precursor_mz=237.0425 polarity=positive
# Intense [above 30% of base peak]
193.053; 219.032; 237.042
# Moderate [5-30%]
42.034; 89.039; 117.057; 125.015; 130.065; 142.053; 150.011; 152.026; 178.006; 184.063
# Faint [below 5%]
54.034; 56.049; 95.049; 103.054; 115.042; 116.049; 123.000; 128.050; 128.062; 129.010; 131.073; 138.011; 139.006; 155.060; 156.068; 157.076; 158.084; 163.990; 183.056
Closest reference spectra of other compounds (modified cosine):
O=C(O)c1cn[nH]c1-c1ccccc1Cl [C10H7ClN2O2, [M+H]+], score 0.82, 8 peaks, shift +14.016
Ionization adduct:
[M+H]+
Possible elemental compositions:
C11H9ClN2O2 (-0.1 ppm), C6H6F2N4O4 (-2.1 ppm), C7H7F3N4S (+3.7 ppm), C7H10FN2O4P (-4.2 ppm), C8H10ClFN2O3 (-5.0 ppm); 13 CHNOPSFCl formulas within 5 ppm
Formula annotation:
C11H9ClN2O2
Note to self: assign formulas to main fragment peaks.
219.032 C11H8ClN2O+; 193.053 C10H10ClN2+; 125.015 C7H6Cl+
Neutral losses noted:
H2O (water) to 219.032, CO2 (carbon dioxide) to 193.053
Structure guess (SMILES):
Cn1cc(C(=O)O)c(-c2ccccc2Cl)n1
Identity:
3-(2-chlorophenyl)-1-methyl-1H-pyrazole-4-carboxylic acid
MS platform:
Orbitrap ID-X
Which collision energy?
merged NCE 20/30/60
